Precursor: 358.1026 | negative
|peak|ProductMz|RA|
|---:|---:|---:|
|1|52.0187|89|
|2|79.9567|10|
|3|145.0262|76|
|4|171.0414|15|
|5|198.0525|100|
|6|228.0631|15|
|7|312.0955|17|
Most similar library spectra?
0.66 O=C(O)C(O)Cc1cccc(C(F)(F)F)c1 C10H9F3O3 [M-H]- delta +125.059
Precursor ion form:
[M+HCOO]-
What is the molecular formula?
C14H14F3N3O2
Which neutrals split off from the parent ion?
CH2O2 (formic acid from the adduct) to 312.0955
DBE:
8
Write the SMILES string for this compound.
Cn1c(NCc2cccc(C(F)(F)F)c2)cc(=O)n(C)c1=O
Instrument:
Orbitrap ID-X
Which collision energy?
NCE 60
